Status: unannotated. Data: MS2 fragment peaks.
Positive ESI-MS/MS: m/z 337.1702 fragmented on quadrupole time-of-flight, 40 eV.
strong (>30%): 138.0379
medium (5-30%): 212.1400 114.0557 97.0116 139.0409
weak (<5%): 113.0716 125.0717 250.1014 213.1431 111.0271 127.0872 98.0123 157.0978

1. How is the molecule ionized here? [M+H]+
2. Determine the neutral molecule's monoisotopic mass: 336.1620
3. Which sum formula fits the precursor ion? C16H25N4O2S+
4. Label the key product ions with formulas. 212.1400 C10H18N3O2+, 138.0379 C7H8NS+, 114.0557 C5H8NO2+
5. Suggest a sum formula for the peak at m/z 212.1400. C10H18N3O2+
6. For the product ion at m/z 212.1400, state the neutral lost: C6H7NS
7. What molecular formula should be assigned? C16H24N4O2S
8. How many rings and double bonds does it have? 7
9. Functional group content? tertiary amine, urea, piperazine, morpholine, thiazole
10. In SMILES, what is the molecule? O=C(N1CCOCC1)N1CCN(Cc2nc3c(s2)CCC3)CC1
